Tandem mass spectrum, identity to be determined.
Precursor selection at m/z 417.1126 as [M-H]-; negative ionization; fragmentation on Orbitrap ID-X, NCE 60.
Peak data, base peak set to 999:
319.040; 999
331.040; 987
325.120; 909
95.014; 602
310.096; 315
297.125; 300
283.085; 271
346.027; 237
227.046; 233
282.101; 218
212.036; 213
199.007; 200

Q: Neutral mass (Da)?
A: 418.1199
Q: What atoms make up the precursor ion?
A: C20H21N2O6S-
Q: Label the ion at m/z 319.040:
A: C14H11N2O5S-
Q: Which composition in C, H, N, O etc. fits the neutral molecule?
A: C20H22N2O6S
Q: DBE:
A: 11
Q: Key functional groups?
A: lactam, methoxy, aniline nitrogen, sulfonamide, benzene ring
Q: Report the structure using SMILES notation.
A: COc1cc(NS(=O)(=O)c2ccc3c(c2)OCCO3)ccc1N1CCCCC1=O
